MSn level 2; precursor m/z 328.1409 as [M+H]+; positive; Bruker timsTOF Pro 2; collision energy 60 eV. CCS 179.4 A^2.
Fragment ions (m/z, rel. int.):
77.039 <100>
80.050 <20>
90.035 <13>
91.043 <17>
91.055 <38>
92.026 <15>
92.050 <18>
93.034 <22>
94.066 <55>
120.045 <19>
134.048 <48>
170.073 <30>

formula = C16H17N5O3
smiles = COc1ccccc1-c1noc(-c2cn(CC3(C)COC3)nn2)n1
name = 3-(2-methoxyphenyl)-5-{1-[(3-methyloxetan-3-yl)methyl]-1H-1,2,3-triazol-4-yl}-1,2,4-oxadiazole
